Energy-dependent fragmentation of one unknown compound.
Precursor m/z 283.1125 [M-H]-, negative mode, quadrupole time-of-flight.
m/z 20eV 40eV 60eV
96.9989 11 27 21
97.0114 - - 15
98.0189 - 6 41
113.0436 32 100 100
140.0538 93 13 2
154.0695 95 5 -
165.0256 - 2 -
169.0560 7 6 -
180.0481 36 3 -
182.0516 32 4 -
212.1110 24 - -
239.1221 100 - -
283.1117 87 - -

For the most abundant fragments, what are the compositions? 239.1221 C12H19N2OS-, 182.0516 C8H10N2OS-, 180.0481 C9H10NOS-, 140.0538 C7H10NS-. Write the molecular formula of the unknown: C13H20N2O3S. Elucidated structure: CCCN(CC(=O)O)C(=O)c1scnc1C(C)(C)C.
